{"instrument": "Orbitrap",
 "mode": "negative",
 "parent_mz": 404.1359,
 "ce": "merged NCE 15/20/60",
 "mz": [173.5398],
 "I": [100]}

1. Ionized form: [M+Cl]-
2. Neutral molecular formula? C18H22F3N3O2
